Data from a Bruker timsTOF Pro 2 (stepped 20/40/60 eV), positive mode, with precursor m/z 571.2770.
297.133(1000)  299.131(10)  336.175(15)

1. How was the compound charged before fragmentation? [2M+Na]+
2. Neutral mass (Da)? 274.1430
3. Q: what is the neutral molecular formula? C14H18N4O2
4. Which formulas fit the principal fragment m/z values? 297.133 C14H18N4NaO2+
